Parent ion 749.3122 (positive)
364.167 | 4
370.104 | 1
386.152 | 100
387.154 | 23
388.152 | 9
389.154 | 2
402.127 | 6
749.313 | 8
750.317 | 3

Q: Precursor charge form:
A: [2M+Na]+
Q: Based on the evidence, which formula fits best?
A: C18H25N3O3S
Q: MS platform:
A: Bruker timsTOF Pro 2
Q: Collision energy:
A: 20 eV
Q: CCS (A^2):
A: 260.8
